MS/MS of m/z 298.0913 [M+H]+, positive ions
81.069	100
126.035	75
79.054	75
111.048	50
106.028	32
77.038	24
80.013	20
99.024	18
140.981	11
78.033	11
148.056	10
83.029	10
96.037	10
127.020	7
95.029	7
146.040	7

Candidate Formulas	C12H10F3N5O (+0.9 ppm), C14H16FNO3S (+1.8 ppm), C9H20ClN5S2 (-2.8 ppm), C13H19Cl2F2N (-7.5 ppm), C7H16F4N3O3P (-8.5 ppm); 38 CHNOPSFCl formulas within 10 ppm
Formula	C14H16FNO3S
Precursor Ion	C14H17FNO3S+
Fragments	140.981 C6H2FOS+; 81.069 C6H9+; 79.054 C6H7+; 78.033 C5H4N+; 77.038 C6H5+
Groups	amide; sulfone; benzene ring; aryl fluoride
Smiles	CS(=O)(=O)c1ccc(NC(=O)C2CC=CCC2)cc1F
Name	N-(3-fluoro-4-methanesulfonylphenyl)cyclohex-3-ene-1-carboxamide
Instrument	Bruker timsTOF Pro 2
Collision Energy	60 eV
Ccs	172.6
